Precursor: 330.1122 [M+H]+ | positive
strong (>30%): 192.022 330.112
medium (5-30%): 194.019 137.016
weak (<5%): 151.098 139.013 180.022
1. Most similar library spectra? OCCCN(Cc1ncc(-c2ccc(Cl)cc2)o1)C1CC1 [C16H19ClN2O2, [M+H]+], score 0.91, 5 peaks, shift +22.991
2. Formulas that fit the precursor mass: C16H16ClN5O (+1.8 ppm), C10H17F2N3O7 (+4.5 ppm), C17H11N7O (+7.3 ppm), C10H21Cl2N5O3 (+8.4 ppm), C13H26Cl2NO2P (-8.8 ppm); 61 CHNOPSFCl formulas within 10 ppm
3. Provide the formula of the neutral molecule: C16H16ClN5O
4. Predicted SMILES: Clc1ccc(-c2cnc(CNC3CCc4ncnn4C3)o2)cc1
5. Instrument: Bruker timsTOF Pro 2
6. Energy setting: 20 eV
7. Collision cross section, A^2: 184.9
